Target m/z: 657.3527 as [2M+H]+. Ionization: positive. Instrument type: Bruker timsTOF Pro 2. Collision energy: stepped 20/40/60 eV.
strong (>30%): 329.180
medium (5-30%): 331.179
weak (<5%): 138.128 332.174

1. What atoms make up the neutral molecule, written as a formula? C18H24N4S
2. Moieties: secondary amine; benzene ring; piperidine; pyrrolidine
3. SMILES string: C1CC(C2CCCN(c3nnc(Cc4ccccc4)s3)C2)CN1
